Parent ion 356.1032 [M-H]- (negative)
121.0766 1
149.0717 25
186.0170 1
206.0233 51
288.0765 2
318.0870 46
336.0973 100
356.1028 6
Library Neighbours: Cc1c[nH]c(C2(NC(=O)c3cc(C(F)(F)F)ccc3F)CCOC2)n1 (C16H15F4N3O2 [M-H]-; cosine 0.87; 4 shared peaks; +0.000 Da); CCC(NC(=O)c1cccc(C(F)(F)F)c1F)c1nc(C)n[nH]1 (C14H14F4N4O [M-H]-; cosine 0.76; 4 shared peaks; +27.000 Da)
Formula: C16H15F4N3O2
Fragments: 336.0973 C16H13F3N3O2-, 206.0233 C8H4F4NO-, 149.0717 C8H9N2O-
Smiles: Cc1c[nH]c(C2(NC(=O)c3cccc(C(F)(F)F)c3F)CCOC2)n1
Instrument: Bruker timsTOF Pro 2
Collision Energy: 20 eV
Ccs: 179.3
